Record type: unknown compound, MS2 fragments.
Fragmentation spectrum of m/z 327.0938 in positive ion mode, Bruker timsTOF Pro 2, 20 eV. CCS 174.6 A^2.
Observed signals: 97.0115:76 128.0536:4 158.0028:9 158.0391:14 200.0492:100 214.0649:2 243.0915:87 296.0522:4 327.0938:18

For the [M+H]+ case the neutral comes to 327.0938 - 1.0073 = 326.0865 Da.
83 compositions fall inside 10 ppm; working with C13H18N4O2S2 (-1.8 ppm; RDBE 7).
Subformula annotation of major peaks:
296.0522 C12H14N3O2S2+, loss of methylamine (CH5N)
243.0915 C9H15N4O2S+, loss of C4H4S
200.0492 C7H10N3O2S+, loss of C6H9NS
158.0391 C5H8N3OS+, loss of C8H11NOS
158.0028 C4H4N3O2S+, loss of C9H15NS
128.0536 C6H10NS+, loss of C7H9N3O2S
97.0115 C5H5S+, loss of C8H14N4O2S
Bond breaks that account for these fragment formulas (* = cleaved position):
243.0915 *CN(C)C(=O)CSc1nnc(O)n1CCC
200.0492 *C(=O)CSc1nnc(O)n1CCC
158.0391 *Sc1nnc(O)n1CCC
158.0028 *C(=O)CSc1nnc(O)n1*
Confirmed: CCCn1c(O)nnc1SCC(=O)N(C)Cc1cccs1 (C13H18N4O2S2).
